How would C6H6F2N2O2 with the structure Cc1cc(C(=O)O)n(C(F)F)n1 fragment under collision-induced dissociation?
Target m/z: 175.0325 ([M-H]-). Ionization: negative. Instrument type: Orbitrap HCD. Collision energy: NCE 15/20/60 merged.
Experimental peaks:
   Ion m/z       Int.
---------------------
   44.9977          3
   50.0031         28
   70.0093          6
   90.0156         27
  131.0422        100
  175.0320         11
